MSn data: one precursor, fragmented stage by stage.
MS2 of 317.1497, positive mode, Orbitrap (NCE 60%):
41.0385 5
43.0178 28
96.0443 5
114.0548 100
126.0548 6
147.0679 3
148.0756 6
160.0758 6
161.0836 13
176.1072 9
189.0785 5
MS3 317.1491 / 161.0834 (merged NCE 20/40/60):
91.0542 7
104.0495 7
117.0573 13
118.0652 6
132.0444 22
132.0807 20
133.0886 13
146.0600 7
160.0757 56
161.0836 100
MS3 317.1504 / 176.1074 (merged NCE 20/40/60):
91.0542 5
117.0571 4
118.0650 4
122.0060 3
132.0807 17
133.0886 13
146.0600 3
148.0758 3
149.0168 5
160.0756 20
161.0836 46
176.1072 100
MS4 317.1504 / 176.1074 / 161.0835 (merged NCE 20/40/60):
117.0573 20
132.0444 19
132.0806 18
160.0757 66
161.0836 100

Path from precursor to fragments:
C17H21N2O4+, minus C7H10NO3 gives C10H11NO+
C17H21N2O4+, minus C6H7NO3 gives C11H14NO+, minus CH3 gives C10H11NO+
What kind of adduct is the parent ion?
[M+H]+
Molecular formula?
C17H20N2O4
Structure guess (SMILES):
COc1cccc2c1N(C(=O)COCc1cc(C)on1)CCC2
